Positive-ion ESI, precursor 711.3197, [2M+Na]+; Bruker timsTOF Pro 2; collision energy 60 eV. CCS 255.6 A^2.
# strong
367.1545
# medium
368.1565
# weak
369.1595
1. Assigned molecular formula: C18H21FN4O2
2. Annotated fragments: 367.1545 C18H21FN4NaO2+
3. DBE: 10
